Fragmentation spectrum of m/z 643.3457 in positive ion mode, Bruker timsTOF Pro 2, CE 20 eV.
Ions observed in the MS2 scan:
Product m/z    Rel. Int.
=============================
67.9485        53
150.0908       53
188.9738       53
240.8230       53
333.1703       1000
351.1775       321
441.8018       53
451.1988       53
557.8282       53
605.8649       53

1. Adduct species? [2M+Na]+
2. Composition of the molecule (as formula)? C18H22N4O
3. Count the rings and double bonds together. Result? 10
4. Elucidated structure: CN(C(=O)C1CC1)C1CCN(c2ncnc3ccccc23)CC1
